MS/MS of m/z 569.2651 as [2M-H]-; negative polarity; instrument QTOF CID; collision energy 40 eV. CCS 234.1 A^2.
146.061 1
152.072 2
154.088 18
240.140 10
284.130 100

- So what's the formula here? C17H19NO3
- Annotation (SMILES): O=C(O)C1CC12CCN(C(=O)C1Cc3ccccc31)CC2
